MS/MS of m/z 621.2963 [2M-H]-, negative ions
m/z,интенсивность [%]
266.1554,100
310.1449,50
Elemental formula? C19H21NO3. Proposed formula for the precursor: C38H41N2O6-. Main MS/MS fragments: 310.1449 C19H20NO3-, 266.1554 C18H20NO-. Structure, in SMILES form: CCc1ccccc1CC(=O)Nc1cccc(C(C)C(=O)O)c1. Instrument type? Bruker timsTOF Pro 2. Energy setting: 20 eV. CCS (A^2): 245.7.
